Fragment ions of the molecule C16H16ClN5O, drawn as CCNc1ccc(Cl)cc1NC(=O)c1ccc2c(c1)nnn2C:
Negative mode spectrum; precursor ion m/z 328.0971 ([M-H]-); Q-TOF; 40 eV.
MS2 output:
strong (>30%): 167.0018 [C7H4ClN2O-] 254.0495
medium (5-30%): 90.0359 [C6H4N-] 151.0064 [C7H4ClN2-] 165.9933 195.0336 [C9H8ClN2O-] 218.0726
Collision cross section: 182.2
